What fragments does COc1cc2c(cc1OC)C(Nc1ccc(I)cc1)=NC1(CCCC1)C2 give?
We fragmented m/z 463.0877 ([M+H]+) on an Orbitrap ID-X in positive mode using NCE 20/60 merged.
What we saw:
strong (>30%): 463.0877
medium (5-30%): 176.0704 196.0881 244.1332 244.9570 378.9946
weak (<5%): 93.0569 183.0803 189.0908 212.0831 216.1020 217.1220 218.9540 219.9617 227.1066 228.1028 335.1760 349.9911 394.0186 447.0581
